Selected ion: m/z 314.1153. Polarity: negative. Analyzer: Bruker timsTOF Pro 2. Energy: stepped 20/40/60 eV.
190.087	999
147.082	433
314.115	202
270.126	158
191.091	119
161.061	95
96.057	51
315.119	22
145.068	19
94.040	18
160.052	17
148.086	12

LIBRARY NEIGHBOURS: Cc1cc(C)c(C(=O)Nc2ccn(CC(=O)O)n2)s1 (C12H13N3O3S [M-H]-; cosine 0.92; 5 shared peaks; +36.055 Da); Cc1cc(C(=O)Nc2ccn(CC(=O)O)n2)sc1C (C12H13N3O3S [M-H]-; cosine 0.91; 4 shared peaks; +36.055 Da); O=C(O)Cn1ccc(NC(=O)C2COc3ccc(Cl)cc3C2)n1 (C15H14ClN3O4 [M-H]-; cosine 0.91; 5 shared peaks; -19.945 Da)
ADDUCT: [M-H]-
NEUTRAL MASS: 315.1219
CANDIDATE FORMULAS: C16H17N3O4 (+2.1 ppm), C13H24ClF2NOS (-3.0 ppm), C11H18ClN7O2 (+4.8 ppm), C11H26ClN3OS2 (+6.3 ppm), C11H23F2N3OS2 (-7.9 ppm); 43 CHNOPSFCl formulas within 10 ppm
FORMULA: C16H17N3O4
FRAGMENTS: 270.126 C15H16N3O2-; 190.087 C11H12NO2-; 161.061 C10H9O2-; 147.082 C10H11O-; 96.057 C4H6N3-
SMILES: Cc1cc2c(cc1C)C(C(=O)Nc1ccn(CC(=O)O)n1)CO2
